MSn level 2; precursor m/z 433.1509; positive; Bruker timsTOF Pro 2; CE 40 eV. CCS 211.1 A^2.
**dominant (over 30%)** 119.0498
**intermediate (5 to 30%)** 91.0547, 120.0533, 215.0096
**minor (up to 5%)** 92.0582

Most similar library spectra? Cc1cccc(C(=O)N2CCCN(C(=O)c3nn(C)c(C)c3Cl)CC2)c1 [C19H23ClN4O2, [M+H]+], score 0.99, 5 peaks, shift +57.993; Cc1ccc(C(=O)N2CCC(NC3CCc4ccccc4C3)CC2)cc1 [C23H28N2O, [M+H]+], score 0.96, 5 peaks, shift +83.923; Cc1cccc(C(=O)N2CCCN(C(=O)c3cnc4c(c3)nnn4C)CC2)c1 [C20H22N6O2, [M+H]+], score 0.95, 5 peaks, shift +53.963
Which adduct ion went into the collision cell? [M+H]+
Candidate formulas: C15H27ClF6N2OS (-0.1 ppm), C22H28Cl2F2O2 (+0.4 ppm), C21H22F2N4O2S (+1.1 ppm), C13H29N4O8PS (-1.7 ppm); 226 CHNOPSFCl formulas within 10 ppm
Chemical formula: C21H22F2N4O2S
Annotated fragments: 215.0096 C8H5F2N2OS+, 91.0547 C7H7+
Neutral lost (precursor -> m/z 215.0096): C13H18N2O
Predicted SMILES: Cc1ccc(C(=O)N2CCC(NC(=O)c3cc4c(C(F)F)nn(C)c4s3)CC2)cc1
